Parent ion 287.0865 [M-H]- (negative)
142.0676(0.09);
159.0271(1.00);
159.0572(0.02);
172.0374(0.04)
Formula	C15H16N2O2S
Fragments	159.0271 C10H7S-
Smiles	CNC(=O)NC(=O)C(C)Sc1ccc2ccccc2c1
Name	3-methyl-1-[2-(naphthalen-2-ylsulfanyl)propanoyl]urea
Instrument	Bruker timsTOF Pro 2
Collision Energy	60 eV
Ccs	171.1
